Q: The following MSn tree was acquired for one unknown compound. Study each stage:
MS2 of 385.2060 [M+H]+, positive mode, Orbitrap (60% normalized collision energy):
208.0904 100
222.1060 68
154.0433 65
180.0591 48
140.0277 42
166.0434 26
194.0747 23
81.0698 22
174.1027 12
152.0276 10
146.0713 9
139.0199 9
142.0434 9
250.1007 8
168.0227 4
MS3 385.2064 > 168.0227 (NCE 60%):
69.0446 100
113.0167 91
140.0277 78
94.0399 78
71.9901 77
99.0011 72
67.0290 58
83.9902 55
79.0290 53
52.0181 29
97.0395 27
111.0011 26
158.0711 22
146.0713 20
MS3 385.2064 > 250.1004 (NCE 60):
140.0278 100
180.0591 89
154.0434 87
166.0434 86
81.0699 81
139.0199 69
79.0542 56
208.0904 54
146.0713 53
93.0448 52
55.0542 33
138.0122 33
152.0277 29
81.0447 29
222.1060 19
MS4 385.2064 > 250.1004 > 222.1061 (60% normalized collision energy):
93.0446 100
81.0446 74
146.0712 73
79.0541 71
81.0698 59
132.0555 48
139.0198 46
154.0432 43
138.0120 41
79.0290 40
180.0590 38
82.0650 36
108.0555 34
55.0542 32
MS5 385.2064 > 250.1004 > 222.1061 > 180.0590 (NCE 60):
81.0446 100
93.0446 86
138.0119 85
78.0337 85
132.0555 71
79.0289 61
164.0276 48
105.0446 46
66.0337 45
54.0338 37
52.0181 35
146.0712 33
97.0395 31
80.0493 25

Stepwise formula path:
C21H29N4OS+ -(C15H23N)-> C6H6N3OS+
C21H29N4OS+ -(C9H13N)-> C12H16N3OS+ -(CO)-> C11H16N3S+ -(C3H6)-> C8H10N3S+
- What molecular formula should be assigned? C21H28N4OS
- Compound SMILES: CCc1cccc(C)c1NC(=O)CSc1nccnc1N1CCCC(C)C1
